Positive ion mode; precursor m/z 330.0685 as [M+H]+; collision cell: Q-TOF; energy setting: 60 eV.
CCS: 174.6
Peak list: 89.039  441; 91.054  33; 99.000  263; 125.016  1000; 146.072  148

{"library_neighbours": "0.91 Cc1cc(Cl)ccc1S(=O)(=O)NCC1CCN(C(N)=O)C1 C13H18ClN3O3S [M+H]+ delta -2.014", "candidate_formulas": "C13H16ClN3O3S (+3.4 ppm), C14H8F5N3O (+7.5 ppm), C10H17ClF5NOS (-8.3 ppm); 85 CHNOPSFCl formulas within 10 ppm", "formula": "C13H16ClN3O3S", "precursor_ion": "C13H17ClN3O3S+", "fragments": "125.016 C7H6Cl+; 91.054 C7H7+; 89.039 C7H5+", "smiles": "Cc1cc(Cl)ccc1S(=O)(=O)Nc1noc(C(C)(C)C)n1"}
